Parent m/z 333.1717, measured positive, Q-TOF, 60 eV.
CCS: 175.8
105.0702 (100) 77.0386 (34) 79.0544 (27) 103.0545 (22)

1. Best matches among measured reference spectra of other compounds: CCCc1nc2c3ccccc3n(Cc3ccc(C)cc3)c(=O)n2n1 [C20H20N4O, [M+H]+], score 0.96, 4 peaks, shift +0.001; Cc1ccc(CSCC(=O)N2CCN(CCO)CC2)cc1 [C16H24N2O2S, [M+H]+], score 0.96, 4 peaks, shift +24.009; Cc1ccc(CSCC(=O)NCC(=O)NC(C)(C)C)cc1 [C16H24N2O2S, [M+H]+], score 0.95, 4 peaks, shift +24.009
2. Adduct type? [M+H]+
3. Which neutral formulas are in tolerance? C12H22ClFN8 (+1.3 ppm), C20H20N4O (+2.1 ppm), C16H26ClFN2O2 (-6.8 ppm); 41 CHNOPSFCl formulas within 10 ppm
4. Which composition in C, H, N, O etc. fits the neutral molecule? C20H20N4O
5. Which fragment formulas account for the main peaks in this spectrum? 105.0702 C8H9+, 103.0545 C8H7+, 79.0544 C6H7+, 77.0386 C6H5+
6. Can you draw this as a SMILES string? O=C(c1cnc(C)cn1)N(Cc1ccccn1)Cc1ccccc1C
7. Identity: 5-methyl-N-[(2-methylphenyl)methyl]-N-[(pyridin-2-yl)methyl]pyrazine-2-carboxamide
